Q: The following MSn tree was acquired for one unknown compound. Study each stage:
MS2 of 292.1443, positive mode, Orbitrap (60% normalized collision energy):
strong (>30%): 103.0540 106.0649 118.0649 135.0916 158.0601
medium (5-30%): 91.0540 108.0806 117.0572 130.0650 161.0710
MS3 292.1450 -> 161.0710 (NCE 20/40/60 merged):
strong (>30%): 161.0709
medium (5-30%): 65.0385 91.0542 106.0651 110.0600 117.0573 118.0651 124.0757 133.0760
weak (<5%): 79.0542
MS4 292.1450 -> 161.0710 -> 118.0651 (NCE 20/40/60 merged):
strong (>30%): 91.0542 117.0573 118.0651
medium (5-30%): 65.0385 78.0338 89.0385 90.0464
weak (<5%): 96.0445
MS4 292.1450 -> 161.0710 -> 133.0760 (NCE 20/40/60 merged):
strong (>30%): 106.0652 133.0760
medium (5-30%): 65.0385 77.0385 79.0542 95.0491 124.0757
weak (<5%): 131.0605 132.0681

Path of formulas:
C18H18N3O+ -(C9H9N)-> C9H9N2O+ -(CHNO)-> C8H8N+
C18H18N3O+ -(C9H9N)-> C9H9N2O+ -(CO)-> C8H9N2+
- Adduct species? [M+H]+
- Anyone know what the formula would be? C18H17N3O
- Putative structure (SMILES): Cc1cccc2cc(C(=O)N3CCc4ncccc4C3)[nH]c12
